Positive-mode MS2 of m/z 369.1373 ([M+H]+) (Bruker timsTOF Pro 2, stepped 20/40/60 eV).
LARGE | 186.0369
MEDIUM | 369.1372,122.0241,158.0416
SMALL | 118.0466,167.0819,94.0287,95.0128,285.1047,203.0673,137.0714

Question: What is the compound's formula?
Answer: C16H18F2N4O4
Question: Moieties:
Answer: amide, pyridine
Question: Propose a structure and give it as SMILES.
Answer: C(=O)(NC1(c2nc(C)no2)CCOCC1)c1ccc(OCC(F)F)nc1
